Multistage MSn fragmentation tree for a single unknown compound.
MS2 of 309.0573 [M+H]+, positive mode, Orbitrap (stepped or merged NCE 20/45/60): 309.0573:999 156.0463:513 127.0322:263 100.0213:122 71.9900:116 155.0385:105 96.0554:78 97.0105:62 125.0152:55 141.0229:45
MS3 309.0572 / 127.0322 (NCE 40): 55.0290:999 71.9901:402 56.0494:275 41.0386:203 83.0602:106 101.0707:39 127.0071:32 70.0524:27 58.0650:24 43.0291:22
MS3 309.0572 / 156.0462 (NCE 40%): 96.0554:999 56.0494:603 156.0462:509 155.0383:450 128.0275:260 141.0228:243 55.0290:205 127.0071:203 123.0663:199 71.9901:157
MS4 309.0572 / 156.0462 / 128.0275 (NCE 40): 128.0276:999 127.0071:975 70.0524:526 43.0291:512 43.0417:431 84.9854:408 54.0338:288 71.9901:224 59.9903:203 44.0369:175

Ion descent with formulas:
C13H14ClN4OS+, minus C8H6ClO gives C5H8N4S+, minus CH2N gives C4H6N3S+
Question: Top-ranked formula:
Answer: C13H13ClN4OS
Question: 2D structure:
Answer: O=C(CSC1=NNC2=NCCCN21)c1ccc(Cl)cc1
